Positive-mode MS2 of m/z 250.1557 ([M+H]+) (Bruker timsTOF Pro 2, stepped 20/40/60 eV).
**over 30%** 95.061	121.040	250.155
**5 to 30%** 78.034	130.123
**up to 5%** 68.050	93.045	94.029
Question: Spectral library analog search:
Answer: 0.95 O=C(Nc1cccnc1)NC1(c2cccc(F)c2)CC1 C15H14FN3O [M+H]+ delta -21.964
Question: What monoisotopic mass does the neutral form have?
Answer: 249.1477
Question: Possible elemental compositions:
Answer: C10H20FN3O3 (-1.8 ppm), C13H19N3O2 (+2.8 ppm), C11H24NO3P (-3.8 ppm), C8H20ClN7 (+6.2 ppm); 5 CHNOPSFCl formulas within 10 ppm
Question: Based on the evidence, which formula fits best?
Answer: C13H19N3O2
Question: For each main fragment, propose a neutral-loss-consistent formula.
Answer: 130.123 C7H16NO+, 121.040 C6H5N2O+, 95.061 C5H7N2+
Question: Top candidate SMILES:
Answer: CC1(CO)CCCC1NC(=O)Nc1cccnc1
